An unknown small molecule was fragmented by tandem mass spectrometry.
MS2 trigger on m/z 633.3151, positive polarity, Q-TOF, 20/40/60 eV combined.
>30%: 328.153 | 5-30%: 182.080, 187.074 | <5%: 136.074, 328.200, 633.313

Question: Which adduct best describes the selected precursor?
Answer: [2M+Na]+
Question: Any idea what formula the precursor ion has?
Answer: C34H46N2NaO8+
Question: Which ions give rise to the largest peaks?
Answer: 328.153 C17H23NNaO4+; 182.080 C7H13NNaO3+
Question: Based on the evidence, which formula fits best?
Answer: C17H23NO4
Question: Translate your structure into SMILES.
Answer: Cc1ccc(C)c(CC(=O)N(CC(=O)O)C2CCOCC2)c1
